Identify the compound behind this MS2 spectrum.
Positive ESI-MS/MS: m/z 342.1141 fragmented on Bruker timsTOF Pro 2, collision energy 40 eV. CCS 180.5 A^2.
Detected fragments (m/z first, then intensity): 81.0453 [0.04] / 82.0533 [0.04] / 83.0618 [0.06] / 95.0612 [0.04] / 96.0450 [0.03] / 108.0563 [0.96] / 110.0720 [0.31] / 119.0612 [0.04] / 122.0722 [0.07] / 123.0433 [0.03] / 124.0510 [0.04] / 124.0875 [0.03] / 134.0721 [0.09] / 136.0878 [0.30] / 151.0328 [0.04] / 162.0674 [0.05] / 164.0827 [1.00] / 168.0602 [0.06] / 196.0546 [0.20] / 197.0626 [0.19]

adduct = [M+H]+
formula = C15H15N7OS
groups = lactam, thioether, benzene ring, pyrazole
smiles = Cn1cc(N2CCC(Sc3nnnn3-c3ccccc3)C2=O)cn1
